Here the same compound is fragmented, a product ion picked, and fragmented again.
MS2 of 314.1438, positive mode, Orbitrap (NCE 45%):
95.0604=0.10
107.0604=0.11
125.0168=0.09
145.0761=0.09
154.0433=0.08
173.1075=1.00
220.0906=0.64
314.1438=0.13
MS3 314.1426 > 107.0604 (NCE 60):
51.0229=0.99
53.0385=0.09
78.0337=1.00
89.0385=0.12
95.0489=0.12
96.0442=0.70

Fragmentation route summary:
C16H20N5S+ -(C10H13N3S)-> C6H7N2+
Q: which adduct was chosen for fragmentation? [M+H]+
What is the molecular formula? C16H19N5S
Elucidated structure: c1ccc(N2CC3CCN(c4nnc(C5CC5)s4)C3C2)nc1
What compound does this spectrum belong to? 2-[1-(5-cyclopropyl-1,3,4-thiadiazol-2-yl)-octahydropyrrolo[2,3-c]pyrrol-5-yl]pyridine
